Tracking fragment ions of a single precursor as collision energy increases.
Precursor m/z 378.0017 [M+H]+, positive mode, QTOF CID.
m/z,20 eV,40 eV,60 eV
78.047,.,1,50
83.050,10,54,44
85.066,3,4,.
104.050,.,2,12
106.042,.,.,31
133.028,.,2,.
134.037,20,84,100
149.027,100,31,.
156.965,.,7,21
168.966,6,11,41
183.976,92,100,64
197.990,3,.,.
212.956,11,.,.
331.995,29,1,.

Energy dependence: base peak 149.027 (C5H9O3S+) at low CE -> 134.037 (C8H6O2+) at high CE.
FRAGMENTS	331.995 C12H15BrNO3S+, 212.956 C8H6BrO2+, 183.976 C7H7BrN+, 168.966 C7H6Br+, 156.965 C6H6Br+, 149.027 C5H9O3S+, 134.037 C8H6O2+, 106.042 C7H6O+
FORMULA	C13H16BrNO5S
SMILES	O=C(O)C(NS(=O)(=O)CC1CCOC1)c1ccccc1Br
